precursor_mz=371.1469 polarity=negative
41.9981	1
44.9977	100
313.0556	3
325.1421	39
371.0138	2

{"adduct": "[M+HCOO]-", "neutral_mass": "326.1491", "candidate_formulas": "C16H18N6O2 (-1.3 ppm), C11H18F4N6O (+2.7 ppm), C18H27ClOS (+4.9 ppm); 24 CHNOPSFCl formulas within 5 ppm", "formula": "C16H18N6O2", "precursor_ion": "C17H19N6O4-", "rdbe": "11", "groups": "amide; pyridine; piperazine; pyrimidine", "smiles": "Cc1ncncc1C(=O)N1CCN(c2ncccc2C(N)=O)CC1", "instrument": "Orbitrap ID-X", "collision_energy": "NCE 15"}
